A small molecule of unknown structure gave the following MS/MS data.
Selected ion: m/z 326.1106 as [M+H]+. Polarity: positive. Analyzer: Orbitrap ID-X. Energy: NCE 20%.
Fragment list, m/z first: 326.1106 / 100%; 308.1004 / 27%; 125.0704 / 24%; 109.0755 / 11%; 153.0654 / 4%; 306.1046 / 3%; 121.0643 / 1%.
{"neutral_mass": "325.1038", "fragments": "308.1004 C15H13F3N3O+; 109.0755 C6H9N2+", "formula": "C15H14F3N3O2", "rdbe": "9", "smiles": "c1cc(C(F)(F)F)cc(NC(=O)c2nc(C)cc(C)n2)c1OC"}
